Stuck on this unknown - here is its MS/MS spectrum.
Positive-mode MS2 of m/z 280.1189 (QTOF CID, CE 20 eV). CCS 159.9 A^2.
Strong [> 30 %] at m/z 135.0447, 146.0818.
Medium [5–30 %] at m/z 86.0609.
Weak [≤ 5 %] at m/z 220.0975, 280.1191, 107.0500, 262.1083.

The [M+H]+ assignment implies a neutral mass of 280.1189 - 1.0073 = 279.1116 Da.
10 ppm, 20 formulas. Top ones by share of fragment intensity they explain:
C11H18FNO6 -0.7 ppm, 100%
C14H17NO5 +3.4 ppm, 100%
C12H14FN5O2 -5.5 ppm, 100%
Candidate C14H17NO5 preferred (+3.4 ppm, RDBE 7); candidates such as C11H18FNO6 achieve the same coverage only with more heteroatom kinds.
Explained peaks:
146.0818 C6H12NO3+, loss of C8H6O2
135.0447 C8H7O2+, loss of C6H11NO3
86.0609 C4H8NO+, loss of C10H10O4
Parts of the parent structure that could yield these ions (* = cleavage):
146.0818 *N1CCOCC1CC(=O)O
135.0447 *C(=O)c1ccc(C)cc1O
86.0609 *C1COCCN1*
Candidate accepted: Cc1ccc(C(=O)N2CCOCC2CC(=O)O)c(O)c1, C14H17NO5.
Positional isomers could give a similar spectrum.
